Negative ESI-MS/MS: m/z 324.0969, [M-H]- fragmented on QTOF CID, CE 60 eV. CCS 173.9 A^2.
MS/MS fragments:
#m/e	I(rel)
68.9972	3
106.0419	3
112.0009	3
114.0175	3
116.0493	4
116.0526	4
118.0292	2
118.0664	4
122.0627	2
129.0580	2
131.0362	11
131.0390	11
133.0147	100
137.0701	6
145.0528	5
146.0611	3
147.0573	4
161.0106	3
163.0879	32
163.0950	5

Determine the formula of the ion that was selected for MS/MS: C15H13F3N3O2-. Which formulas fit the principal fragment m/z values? 163.0879 C9H11N2O-; 133.0147 C5H2F3N-; 131.0362 C8H5NO-. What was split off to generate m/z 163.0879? C6H2F3NO. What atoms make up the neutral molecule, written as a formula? C15H14F3N3O2. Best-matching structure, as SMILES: [nH]1cc(C(=O)N2CCOc3cc(CN)ccc32)cc1C(F)(F)F.
